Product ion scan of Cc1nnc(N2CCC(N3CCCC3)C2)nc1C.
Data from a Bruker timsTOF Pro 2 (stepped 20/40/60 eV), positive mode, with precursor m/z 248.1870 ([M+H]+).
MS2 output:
78.034	9
84.081	33
95.060	7
96.081	21
108.056	3
110.072	11
110.097	3
137.083	10
151.098	32
177.114	69
220.156	12
248.188	100
CCS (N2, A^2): 157.4
